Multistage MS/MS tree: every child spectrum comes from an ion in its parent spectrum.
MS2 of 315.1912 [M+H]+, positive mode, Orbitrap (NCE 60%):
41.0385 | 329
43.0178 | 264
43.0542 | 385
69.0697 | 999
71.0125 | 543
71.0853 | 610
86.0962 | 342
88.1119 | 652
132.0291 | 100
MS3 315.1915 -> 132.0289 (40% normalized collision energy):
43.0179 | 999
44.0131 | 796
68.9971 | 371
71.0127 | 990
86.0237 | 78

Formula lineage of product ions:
C15H27N2O5+ -(C11H21NO)-> C4H6NO4+
FORMULA: C15H26N2O5
SMILES: CC(C)CCNC(=O)C(CC(C)C)NC(=O)C1OC1C(=O)O
NAME: e-64c
